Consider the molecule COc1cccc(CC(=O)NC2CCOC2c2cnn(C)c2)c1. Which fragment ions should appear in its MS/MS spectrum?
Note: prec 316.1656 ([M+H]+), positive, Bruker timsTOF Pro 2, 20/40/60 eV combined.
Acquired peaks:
168.1138;100% [C8H14N3O+] | 121.0663;52% [C8H9O+] | 150.1030;29% [C8H12N3+] | 234.1127;17% [C13H16NO3+] | 91.0547;16% [C7H7+] | 316.1658;14% [C17H22N3O3+] | 138.1031;13% [C7H12N3+] | 86.0600;12% [C4H8NO+]
Ion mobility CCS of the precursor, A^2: 173.0
